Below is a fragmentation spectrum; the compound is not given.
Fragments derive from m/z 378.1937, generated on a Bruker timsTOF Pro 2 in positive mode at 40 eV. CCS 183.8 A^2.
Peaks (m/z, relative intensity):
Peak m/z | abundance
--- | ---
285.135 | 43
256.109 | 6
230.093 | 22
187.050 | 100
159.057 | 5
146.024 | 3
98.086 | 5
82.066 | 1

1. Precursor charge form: [M+H]+
2. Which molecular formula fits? C21H23N5O2
3. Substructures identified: amide; tertiary amine; benzene ring; pyridine; piperazine
4. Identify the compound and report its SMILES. Cc1nnc(-c2cccc(C(=O)N3CCN(CCc4ccncc4)CC3)c2)o1
